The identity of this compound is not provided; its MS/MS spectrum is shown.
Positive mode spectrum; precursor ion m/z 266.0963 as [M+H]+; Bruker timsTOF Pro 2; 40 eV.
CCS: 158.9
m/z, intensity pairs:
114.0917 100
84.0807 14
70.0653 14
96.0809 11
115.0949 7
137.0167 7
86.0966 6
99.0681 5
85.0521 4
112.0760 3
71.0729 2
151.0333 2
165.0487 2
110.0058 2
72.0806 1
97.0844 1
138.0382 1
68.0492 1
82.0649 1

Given [M+H]+, one obtains M = 266.0963 - 1.0073 = 265.0890 Da.
Mass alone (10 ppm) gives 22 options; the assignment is C12H15N3O2S, error +2.0 ppm, RDBE 7.
Product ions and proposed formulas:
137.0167 C6H5N2S+, loss of C6H11NO2
114.0917 C6H12NO+, loss of C6H4N2OS
96.0809 C6H10N+, loss of C6H6N2O2S
84.0807 C5H10N+, loss of C7H6N2O2S
70.0653 C4H8N+, loss of C8H8N2O2S
Candidate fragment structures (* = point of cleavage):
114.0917 *CN1CCOC(C)C1
Everything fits CC1CN(CC(=O)Nc2sccc2C#N)CCO1, a C12H15N3O2S molecule.
